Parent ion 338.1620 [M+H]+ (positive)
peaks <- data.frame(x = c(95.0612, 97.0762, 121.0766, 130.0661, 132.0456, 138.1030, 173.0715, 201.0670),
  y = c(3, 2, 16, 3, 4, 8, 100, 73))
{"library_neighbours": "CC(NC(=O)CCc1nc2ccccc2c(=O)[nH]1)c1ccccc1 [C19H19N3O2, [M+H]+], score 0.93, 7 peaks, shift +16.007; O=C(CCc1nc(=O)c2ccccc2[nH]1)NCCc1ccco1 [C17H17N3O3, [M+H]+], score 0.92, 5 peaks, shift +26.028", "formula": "C18H19N5O2", "precursor_ion": "C18H20N5O2+", "fragments": "201.0670 C11H9N2O2+; 173.0715 C10H9N2O+; 138.1030 C7H12N3+; 121.0766 C7H9N2+; 95.0612 C5H7N2+", "smiles": "c12ccccc1nc(CCC(=O)NC(C)c1ccnc(C)n1)[nH]c2=O", "instrument": "Bruker timsTOF Pro 2", "collision_energy": "40 eV", "ccs": "187.1"}
